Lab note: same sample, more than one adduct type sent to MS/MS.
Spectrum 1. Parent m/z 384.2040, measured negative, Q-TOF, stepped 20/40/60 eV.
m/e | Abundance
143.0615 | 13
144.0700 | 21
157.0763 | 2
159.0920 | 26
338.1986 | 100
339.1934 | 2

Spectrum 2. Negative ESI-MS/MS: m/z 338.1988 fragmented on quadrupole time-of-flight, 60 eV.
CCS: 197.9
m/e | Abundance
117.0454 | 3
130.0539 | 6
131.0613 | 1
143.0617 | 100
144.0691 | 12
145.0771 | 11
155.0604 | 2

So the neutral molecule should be 339.2058 from 384.2040 as [M+HCOO]-, 339.2061 from 338.1988 as [M-H]-.
formula	C19H25N5O
fragments	from the [M+HCOO]- precursor, 338.1986 C19H24N5O-, 159.0920 C10H11N2-, 144.0700 C9H8N2-, 143.0615 C9H7N2-
name	2-(2-ethyl-1H-1,3-benzodiazol-1-yl)-N-[2-methyl-1-(1-methyl-1H-pyrazol-4-yl)propyl]acetamide
smiles	CCc1nc2ccccc2n1CC(=O)NC(c1cnn(C)c1)C(C)C
